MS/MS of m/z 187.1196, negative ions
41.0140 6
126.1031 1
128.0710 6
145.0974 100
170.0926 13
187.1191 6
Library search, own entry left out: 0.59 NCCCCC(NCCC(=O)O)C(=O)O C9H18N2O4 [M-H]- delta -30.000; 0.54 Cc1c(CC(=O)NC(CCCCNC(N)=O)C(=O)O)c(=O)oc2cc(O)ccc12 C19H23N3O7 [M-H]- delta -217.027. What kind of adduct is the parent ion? [M-H]-. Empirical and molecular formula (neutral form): C7H16N4O2. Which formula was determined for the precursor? C7H15N4O2-. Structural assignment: NC(N)=NCCCCC(N)C(=O)O. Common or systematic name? L-Homoarginine. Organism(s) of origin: Lathyrus tingitanus, Lathyrus sativus, Lathyrus cicera. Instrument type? Orbitrap ID-X. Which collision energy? NCE 30.
